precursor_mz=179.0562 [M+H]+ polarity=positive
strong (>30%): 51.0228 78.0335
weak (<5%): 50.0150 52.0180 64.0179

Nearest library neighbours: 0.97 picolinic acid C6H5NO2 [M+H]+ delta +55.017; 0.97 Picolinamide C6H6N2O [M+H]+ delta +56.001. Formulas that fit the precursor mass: C7H6N4O2 (-0.9 ppm), C7H14OS2 (+1.8 ppm). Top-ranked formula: C7H6N4O2. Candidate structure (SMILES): Cn1nnc2c(C(=O)O)ccnc21. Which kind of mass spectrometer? Orbitrap ID-X. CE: 60% (normalized).
